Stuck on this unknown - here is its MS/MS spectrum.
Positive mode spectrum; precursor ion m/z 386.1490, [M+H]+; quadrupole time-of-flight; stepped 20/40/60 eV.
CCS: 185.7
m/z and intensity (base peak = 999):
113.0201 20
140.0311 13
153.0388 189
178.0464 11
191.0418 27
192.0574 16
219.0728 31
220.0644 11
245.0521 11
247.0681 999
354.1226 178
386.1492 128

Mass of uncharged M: 385.1413
What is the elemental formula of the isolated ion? C18H20F4N3O2+
Q: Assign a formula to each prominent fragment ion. 354.1226 C17H16F4N3O+; 247.0681 C13H9F2N2O+; 219.0728 C12H9F2N2+
Formula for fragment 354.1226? C17H16F4N3O+
Parent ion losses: CH4O (methanol) to 354.1226
Empirical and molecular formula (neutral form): C18H19F4N3O2
Total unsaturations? 9
Moieties: amide; methoxy; benzene ring; pyrazole; aryl fluoride
Give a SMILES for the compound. C(COC)N(CC(F)F)C(=O)c1nn(-c2ccc(F)c(F)c2)c2c1CCC2
